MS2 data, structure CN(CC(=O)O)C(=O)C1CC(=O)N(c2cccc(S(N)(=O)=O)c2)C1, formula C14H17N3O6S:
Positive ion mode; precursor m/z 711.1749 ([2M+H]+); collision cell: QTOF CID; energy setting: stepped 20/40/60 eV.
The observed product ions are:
strong (>30%): 356.091 [C14H18N3O6S+]
medium (5-30%): 172.060 [C7H10NO4+] 185.038 [C7H9N2O2S+]
weak (<5%): 126.055 [C6H8NO2+]
